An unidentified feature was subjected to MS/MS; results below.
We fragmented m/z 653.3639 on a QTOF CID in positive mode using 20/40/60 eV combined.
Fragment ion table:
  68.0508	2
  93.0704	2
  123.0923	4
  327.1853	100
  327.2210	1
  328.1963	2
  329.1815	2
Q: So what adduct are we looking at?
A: [2M+H]+
Q: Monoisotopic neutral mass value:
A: 326.1776
Q: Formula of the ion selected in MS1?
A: C30H53N8O4S2+
Q: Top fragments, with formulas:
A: 123.0923 C7H11N2+
Q: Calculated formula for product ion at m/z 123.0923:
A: C7H11N2+
Q: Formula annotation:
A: C15H26N4O2S
Q: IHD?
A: 5
Q: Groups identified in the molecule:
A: sulfonamide, piperidine, pyrrolidine, pyrazole
Q: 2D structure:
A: CCN(CC)S(=O)(=O)N1C2CCC1CC(c1ccnn1C)C2
